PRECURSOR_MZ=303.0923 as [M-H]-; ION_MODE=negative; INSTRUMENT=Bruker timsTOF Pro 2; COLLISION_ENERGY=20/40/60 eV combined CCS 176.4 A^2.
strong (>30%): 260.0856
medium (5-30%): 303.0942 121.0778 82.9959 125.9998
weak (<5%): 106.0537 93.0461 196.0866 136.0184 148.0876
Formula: C14H16N4O2S
Smiles: n1cc[nH]c1C1CCN(C(=O)c2ccc(C(N)=O)s2)CC1
